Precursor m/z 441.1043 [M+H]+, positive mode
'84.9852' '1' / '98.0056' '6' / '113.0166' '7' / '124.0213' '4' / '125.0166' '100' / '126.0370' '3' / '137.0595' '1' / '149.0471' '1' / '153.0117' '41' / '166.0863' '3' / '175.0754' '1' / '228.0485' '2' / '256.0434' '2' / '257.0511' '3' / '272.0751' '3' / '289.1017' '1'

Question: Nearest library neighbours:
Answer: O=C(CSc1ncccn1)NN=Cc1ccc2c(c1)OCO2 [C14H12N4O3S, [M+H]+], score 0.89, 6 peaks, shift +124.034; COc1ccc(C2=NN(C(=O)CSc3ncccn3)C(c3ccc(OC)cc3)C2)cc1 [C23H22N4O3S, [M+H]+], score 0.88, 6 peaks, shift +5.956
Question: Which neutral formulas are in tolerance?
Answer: C21H20N4O3S2 (-1.5 ppm), C13H25Cl2F2N4O4P (+2.7 ppm), C29H16N2OS (-3.0 ppm), C24H14ClFN6 (+4.0 ppm); 159 CHNOPSFCl formulas within 5 ppm
Question: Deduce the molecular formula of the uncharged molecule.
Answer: C21H20N4O3S2
Question: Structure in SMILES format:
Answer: COc1cccc(C2CC(c3cccs3)=NN2C(=O)CSc2ncccn2)c1OC
Question: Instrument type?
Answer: Orbitrap ID-X
Question: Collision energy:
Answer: NCE 60
